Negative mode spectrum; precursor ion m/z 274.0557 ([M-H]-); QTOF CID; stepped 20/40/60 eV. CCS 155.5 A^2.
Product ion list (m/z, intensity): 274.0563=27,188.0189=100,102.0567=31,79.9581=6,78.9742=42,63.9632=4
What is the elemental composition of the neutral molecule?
C11H14FNO4S
SMILES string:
O=C(O)CCCNS(=O)(=O)Cc1ccc(F)cc1
What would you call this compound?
4-[(4-fluorophenyl)methanesulfonamido]butanoic acid
